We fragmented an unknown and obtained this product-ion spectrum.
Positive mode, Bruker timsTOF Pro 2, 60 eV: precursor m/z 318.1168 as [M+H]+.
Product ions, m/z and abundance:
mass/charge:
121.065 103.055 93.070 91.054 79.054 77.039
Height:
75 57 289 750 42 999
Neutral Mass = 317.1086
Precursor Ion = C17H20NO3S+
Fragments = 121.065 C8H9O+, 103.055 C8H7+, 93.070 C7H9+, 91.054 C7H7+, 79.054 C6H7+, 77.039 C6H5+
Diagnostic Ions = 91.054 = benzyl/tropylium, 77.039 = phenyl
Formula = C17H19NO3S
Rdbe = 9
Groups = sulfone, alcohol, tertiary amine, benzene ring
Smiles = CN(Cc1ccc(CO)cc1)C1CS(=O)(=O)c2ccccc21
